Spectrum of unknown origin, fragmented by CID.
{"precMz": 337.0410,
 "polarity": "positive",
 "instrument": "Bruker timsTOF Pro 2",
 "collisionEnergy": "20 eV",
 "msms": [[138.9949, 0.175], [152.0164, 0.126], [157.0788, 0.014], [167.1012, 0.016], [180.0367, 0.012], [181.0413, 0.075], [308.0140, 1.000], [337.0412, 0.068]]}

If [M+H]+ is correct, the neutral compound is 337.0410 - 1.0073 = 336.0337 Da.
119 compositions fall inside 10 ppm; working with C15H13ClN2O3S (+0.5 ppm; RDBE 10).
Top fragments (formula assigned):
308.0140 C14H11ClNO3S+, loss of CH3N
152.0164 C7H6NOS+, loss of C8H8ClNO2
138.9949 C7H4ClO+, loss of C8H10N2O2S
Fragment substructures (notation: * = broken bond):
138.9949 *C(=O)c1ccc(Cl)cc1
Assigned: 2-(4-chlorobenzamido)-4H,5H,6H,7H-thieno[2,3-c]pyridine-3-carboxylic acid / C15H13ClN2O3S / O=C(Nc1sc2c(c1C(=O)O)CCNC2)c1ccc(Cl)cc1
